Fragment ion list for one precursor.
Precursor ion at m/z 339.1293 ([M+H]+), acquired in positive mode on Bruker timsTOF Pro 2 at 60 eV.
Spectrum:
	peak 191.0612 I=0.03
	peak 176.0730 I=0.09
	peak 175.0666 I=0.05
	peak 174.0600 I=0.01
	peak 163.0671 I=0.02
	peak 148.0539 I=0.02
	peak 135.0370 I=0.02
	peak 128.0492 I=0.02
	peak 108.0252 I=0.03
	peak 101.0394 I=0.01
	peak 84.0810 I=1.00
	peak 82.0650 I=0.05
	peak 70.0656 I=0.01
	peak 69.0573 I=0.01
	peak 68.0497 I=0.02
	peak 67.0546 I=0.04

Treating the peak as [M+H]+ leaves a neutral of 339.1293 - 1.0073 = 338.1220 Da.
Taking C15H19FN4O2S from the 72 candidates at 10 ppm (+2.2 ppm error, RDBE 8).
Identify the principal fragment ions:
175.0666 C10H8FN2+, loss of C5H12N2O2S
84.0810 C5H10N+, loss of C10H10FN3O2S; tetrahydropyridinium (piperidine type)
82.0650 C5H8N+, loss of C10H12FN3O2S
67.0546 C5H7+, loss of C10H13FN4O2S
Structure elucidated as Fc1cc(S(=O)(=O)NC2CCCNC2)ccc1-n1cc(C)cn1; its formula is C15H19FN4O2S.
Can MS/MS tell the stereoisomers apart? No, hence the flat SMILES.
